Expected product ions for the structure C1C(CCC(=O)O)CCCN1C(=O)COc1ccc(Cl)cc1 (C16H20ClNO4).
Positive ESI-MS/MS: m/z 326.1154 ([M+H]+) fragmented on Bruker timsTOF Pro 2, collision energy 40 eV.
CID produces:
126.092 (rel. int. 999) C7H12NO+
141.011 (rel. int. 807) C7H6ClO+
111.000 (rel. int. 498) C6H4Cl+
113.016 (rel. int. 414) C6H6Cl+
96.081 (rel. int. 329) C6H10N+
140.108 (rel. int. 304) C8H14NO+
84.081 (rel. int. 300) C5H10N+
280.111 (rel. int. 217) C15H19ClNO2+
CCS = 177.5
